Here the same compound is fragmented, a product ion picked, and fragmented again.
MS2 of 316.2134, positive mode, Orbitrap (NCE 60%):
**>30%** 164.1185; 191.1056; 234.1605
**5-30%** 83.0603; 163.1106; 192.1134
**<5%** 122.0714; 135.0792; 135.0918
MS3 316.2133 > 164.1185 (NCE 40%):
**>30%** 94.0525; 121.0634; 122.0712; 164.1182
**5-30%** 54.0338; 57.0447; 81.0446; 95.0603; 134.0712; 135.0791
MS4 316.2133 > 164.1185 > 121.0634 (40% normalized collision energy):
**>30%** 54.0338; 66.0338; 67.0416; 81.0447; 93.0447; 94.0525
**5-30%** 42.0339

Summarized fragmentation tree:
C17H26N5O+ -(C8H12N2O)-> C9H14N3+ -(C3H7)-> C6H7N3+
Adduct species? [M+H]+
Provide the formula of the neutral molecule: C17H25N5O
Give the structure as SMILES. CC(C)Cc1cc(N2CCC(O)(c3nccn3C)CC2)ncn1
